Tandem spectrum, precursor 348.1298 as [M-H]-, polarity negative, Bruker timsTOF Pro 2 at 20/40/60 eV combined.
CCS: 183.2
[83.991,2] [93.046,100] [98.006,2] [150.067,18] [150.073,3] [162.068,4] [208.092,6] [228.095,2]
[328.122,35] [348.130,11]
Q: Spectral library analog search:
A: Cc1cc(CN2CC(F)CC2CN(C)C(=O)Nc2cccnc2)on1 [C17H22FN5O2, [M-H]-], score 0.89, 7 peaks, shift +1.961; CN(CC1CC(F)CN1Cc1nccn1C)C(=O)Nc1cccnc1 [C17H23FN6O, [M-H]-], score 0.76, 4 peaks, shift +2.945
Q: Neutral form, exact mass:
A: 349.1373
Q: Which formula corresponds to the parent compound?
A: C16H20FN5OS
Q: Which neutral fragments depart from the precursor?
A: FH (hydrogen fluoride) to 328.122
Q: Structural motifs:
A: tertiary amine; urea; pyridine; pyrrolidine; thiazole
Q: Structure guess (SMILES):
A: CN(CC1CC(F)CN1Cc1nccs1)C(=O)Nc1cccnc1
